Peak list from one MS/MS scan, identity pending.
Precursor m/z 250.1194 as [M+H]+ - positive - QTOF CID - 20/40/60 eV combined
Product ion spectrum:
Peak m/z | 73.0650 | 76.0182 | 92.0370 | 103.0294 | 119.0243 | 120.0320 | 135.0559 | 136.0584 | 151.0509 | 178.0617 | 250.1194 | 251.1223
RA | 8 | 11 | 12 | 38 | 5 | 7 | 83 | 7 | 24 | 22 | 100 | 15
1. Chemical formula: C12H15N3O3
2. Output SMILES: COc1cc(-c2noc(C(C)(C)OC)n2)ccn1
